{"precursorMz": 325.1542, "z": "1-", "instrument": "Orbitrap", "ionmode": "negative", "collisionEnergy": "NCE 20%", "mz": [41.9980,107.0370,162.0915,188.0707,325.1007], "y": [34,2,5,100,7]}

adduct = [M-H]-
formula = C19H22N2O3
smiles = c1(OCC)ccc(NC(=O)NCC2(O)Cc3ccccc3C2)cc1
